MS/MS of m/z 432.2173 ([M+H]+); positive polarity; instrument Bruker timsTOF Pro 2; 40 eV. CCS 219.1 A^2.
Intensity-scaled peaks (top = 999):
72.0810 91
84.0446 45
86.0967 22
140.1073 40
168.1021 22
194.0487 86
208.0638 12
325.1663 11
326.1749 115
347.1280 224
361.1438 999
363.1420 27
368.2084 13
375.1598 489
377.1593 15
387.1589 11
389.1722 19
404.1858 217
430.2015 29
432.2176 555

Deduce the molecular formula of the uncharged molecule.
C22H30ClN5O2
Elucidated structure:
n1oc(C2CC(=O)N(CC(C)C)C2)nc1-c1ccc(N2CCCN(C)CC2)c(Cl)c1
